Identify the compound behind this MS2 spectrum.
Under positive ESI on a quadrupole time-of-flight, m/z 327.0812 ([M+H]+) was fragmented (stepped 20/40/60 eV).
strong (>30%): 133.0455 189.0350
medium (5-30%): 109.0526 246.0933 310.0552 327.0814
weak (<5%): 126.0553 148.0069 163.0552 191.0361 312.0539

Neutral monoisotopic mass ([M+H]+): 327.0812 - 1.0073 = 326.0739 Da
Taking C14H15FN2O4S from the 84 candidates at 10 ppm (+0.8 ppm error, RDBE 8).
Reading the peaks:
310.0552 C14H13FNO4S+, loss of ammonia (H3N)
246.0933 C14H13FNO2+, loss of H3NO2S
189.0350 C11H6FO2+, loss of C3H10N2O2S
133.0455 C9H6F+, loss of C5H10N2O4S
109.0526 C6H7NO+, loss of C8H9FNO3S
Putative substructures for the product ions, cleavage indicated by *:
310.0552 *S(=O)(=O)CCCNC(=O)c1ccc(-c2ccccc2F)o1
246.0933 *CCCNC(=O)c1ccc(-c2ccccc2F)o1
189.0350 *C(=O)c1ccc(-c2ccccc2F)o1
Record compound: 5-(2-fluorophenyl)-N-(3-sulfamoylpropyl)furan-2-carboxamide [C14H15FN2O4S] NS(=O)(=O)CCCNC(=O)c1ccc(-c2ccccc2F)o1
